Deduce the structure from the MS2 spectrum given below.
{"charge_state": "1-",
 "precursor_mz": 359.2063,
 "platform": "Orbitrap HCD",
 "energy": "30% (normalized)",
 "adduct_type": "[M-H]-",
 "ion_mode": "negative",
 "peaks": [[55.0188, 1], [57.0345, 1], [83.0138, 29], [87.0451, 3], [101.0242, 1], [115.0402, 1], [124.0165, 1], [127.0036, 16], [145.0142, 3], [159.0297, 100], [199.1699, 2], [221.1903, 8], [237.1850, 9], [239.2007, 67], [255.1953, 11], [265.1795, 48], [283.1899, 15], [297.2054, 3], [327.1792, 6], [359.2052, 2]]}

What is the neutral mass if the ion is [M-H]-? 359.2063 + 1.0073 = 360.2136 Da.
Candidates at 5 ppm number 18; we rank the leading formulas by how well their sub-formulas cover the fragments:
C18H32O7 -3.4 ppm, 100%
C13H29N8O2P -4.3 ppm, 89%
C12H30F2N6O2S +4.6 ppm, 84%
C14H28N6O5 +4.0 ppm, 72%
Anyone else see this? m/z 127.0036 fits C5H3O4- from C18H32O7 but nothing from C13H29N8O2P.
C18H32O7 explains the most fragment signal, so it is taken as the formula (-3.4 ppm, 3 rings plus double bonds).
Which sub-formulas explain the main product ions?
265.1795 C16H25O3-, loss of C2H6O4
239.2007 C15H27O2-, loss of C3H4O5
159.0297 C6H7O5-, loss of C12H24O2
127.0036 C5H3O4-, loss of C13H28O3
83.0138 C4H3O2-, loss of C14H28O5
Identified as CCCCCCCCCCC(C(=O)O)C(O)(CCC(=O)OC)C(=O)O (molecular formula C18H32O7).
